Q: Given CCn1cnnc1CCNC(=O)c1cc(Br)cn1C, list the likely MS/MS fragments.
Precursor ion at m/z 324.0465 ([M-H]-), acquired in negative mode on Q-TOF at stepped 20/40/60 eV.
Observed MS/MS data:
[78.9197,82%] <Br->; [82.0428,21%] <C3H4N3->; [157.9607,46%] <C5H5BrN->; [200.9660,15%] <C6H6BrN2O->; [296.0137,5%] <C10H11BrN5O->; [324.0495,100%]
CCS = 168.6
